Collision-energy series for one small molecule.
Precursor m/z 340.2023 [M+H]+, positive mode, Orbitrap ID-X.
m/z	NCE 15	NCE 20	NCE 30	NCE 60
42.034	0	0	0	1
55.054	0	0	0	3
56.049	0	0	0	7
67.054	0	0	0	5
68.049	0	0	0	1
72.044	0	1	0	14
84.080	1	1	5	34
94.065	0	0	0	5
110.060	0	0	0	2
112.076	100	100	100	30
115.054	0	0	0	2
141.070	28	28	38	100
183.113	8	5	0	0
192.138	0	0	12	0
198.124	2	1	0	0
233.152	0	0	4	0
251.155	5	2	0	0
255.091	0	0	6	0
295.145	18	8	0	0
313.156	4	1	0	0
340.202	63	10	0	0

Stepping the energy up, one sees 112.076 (C6H10NO+) lose its lead to 141.070 (C11H9+).
Fragments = 295.145 C18H19N2O2+, 141.070 C11H9+, 112.076 C6H10NO+, 84.080 C5H10N+, 72.044 C3H6NO+
Formula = C20H25N3O2
Smiles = CN(C)C(=O)N1CCC(C(=O)NCc2cccc3ccccc23)CC1
